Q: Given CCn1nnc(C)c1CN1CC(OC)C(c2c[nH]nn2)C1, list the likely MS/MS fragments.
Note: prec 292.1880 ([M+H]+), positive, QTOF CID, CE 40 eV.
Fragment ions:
80.050 93 C5H6N+
84.056 101 C3H6N3+
86.061 71 C4H8NO+
92.050 123 C6H6N+
93.058 37 C6H7N+
94.066 198 C6H8N+
95.061 41 C5H7N2+
96.056 999 C4H6N3+
108.069 32 C6H8N2+
112.077 35 C6H10NO+
112.088 167 C5H10N3+
121.077 218
122.084 110
124.087 856 C6H10N3+
138.067 66 C6H8N3O+
149.083 175 C7H9N4+
181.109 734 C8H13N4O+
